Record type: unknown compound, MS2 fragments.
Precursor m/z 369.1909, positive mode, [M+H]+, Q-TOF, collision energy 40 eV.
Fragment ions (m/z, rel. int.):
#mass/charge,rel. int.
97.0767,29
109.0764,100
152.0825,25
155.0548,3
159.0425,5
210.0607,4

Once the [M+H]+ adduct is accounted for, M = 369.1909 - 1.0073 = 368.1836 Da.
Of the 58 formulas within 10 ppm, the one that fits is C18H23F3N4O (+3.3 ppm, RDBE 8).
Can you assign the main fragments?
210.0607 C10H8F2N2O+, loss of C8H16FN2
159.0425 C8H6F3+, loss of C10H18N4O
152.0825 C7H10N3O+, loss of C11H14F3N
109.0764 C6H9N2+, loss of C12H15F3N2O
97.0767 C5H9N2+, loss of C13H15F3N2O
Fragment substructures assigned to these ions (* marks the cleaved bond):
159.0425 *C(*)c1ccc(C(F)(F)F)cc1
152.0825 *C(=O)NCc1cnn(C)c1C
109.0764 *Cc1cnn(C)c1C
97.0767 *c1cnn(C)c1C
Conclusion: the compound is O=C(NCc1cnn(C)c1C)NC(c1ccc(C(F)(F)F)cc1)C(C)C, formula C18H23F3N4O.
